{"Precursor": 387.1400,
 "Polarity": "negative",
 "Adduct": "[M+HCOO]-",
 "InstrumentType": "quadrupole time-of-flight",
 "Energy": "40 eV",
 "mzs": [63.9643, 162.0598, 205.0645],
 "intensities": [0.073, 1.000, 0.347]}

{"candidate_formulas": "C16H23FN2O3S (+1.3 ppm), C13H28Cl2N4S (+1.8 ppm), C14H28FO4PS (-3.5 ppm), C16H26ClF3S (+6.5 ppm), C16H20F2N2O4 (+7.8 ppm); 63 CHNOPSFCl formulas within 10 ppm", "formula": "C16H23FN2O3S", "fragments": "205.0645 C7H13N2O3S-, 162.0598 C6H12NO2S-, 63.9643 O2S-", "groups": "sulfone; urea; benzene ring; aryl fluoride", "smiles": "Cc1cc(F)ccc1CCNC(=O)NCC1CCS(=O)(=O)CC1"}
